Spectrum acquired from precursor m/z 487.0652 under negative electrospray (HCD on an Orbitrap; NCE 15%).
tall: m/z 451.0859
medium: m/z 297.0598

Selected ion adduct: [M+Cl]-. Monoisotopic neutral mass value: 452.0955. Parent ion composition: C20H20ClO12-. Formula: C20H20O12. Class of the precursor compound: Benzoic acids and derivatives. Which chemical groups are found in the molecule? ester; phenol; alcohol; glycoside; benzene ring. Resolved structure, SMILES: O=C(OCC1OC(OC(=O)c2ccc(O)c(O)c2)C(O)C(O)C1O)c1ccc(O)c(O)c1. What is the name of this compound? [(2R,3S,4S,5R,6S)-6-(3,4-dihydroxybenzoyl)oxy-3,4,5-trihydroxyoxan-2-yl]methyl 3,4-dihydroxybenzoate.
